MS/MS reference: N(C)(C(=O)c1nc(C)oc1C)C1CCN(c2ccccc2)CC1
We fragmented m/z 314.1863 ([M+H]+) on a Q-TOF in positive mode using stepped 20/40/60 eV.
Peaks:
strong (>30%): 160.113
medium (5-30%): 104.050 106.066 132.081 314.187
weak (<5%): 77.039 118.065 145.089 158.097
CCS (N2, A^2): 174.9
